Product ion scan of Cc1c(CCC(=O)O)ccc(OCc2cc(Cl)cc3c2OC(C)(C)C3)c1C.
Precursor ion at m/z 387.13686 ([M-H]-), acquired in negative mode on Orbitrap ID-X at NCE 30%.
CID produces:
Masse 59.01343 Int. 0.110
Masse 121.06561 Int. 0.061
Masse 133.06555 Int. 0.064
Masse 134.07361 Int. 0.067
Masse 148.08917 Int. 0.961
Masse 162.06906 Int. 0.059
Masse 163.07602 Int. 0.087
Masse 165.05550 Int. 0.203
Masse 192.07887 Int. 0.096
Masse 193.08673 Int. 1.000
Masse 315.11469 Int. 0.104
Masse 387.13693 Int. 0.171
